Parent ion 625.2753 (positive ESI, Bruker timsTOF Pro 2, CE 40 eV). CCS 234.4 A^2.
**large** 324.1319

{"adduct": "[2M+Na]+", "formula": "C16H19N3O3", "precursor_ion": "C32H38N6NaO6+", "fragments": "324.1319 C16H19N3NaO3+"}
